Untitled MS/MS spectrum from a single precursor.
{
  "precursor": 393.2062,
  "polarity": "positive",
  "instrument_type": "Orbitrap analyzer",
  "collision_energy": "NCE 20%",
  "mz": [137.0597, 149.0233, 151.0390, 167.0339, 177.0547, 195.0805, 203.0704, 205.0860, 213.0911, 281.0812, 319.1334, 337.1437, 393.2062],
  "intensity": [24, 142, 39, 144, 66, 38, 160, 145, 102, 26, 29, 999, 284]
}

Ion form [M+H]+; neutral M computed as 393.2062 - 1.0073 = 392.1989.
We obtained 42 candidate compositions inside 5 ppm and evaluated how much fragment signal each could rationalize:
C25H28O4 +0.4 ppm, 100%
C23H30F2OS +1.0 ppm, 93%
C15H26F2N6O4 +1.4 ppm, 66%
C13H28F4N6OS +2.0 ppm, 84%
C19H34Cl2N2O2 -2.1 ppm, 68%
m/z 213.0911 unexplained by C23H30F2OS; explained by C25H28O4 as C14H13O2+.
Preferred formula C25H28O4 -- +0.4 ppm, RDBE 12, strongest fragment support.
Top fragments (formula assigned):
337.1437 C21H21O4+, loss of butene (C4H8)
213.0911 C14H13O2+, loss of C11H16O2
205.0860 C12H13O3+, loss of C13H16O
203.0704 C12H11O3+, loss of C13H18O
149.0233 C8H5O3+, loss of C17H24O
Substructure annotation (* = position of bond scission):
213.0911 *c1ccc2c(c1CC=C(C)C)OC(*)CC2=O
205.0860 *Oc1c(C(*)=O)ccc(O)c1CC=C(C)C
203.0704 *Oc1c(C(*)=O)ccc(O)c1CC=C(C)C
Biosynthetic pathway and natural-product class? Shikimates and Phenylpropanoids / Flavonoids
The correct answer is Glabrol, C25H28O4, SMILES CC(C)=CCc1cc(C2CC(=O)c3ccc(O)c(CC=C(C)C)c3O2)ccc1O.
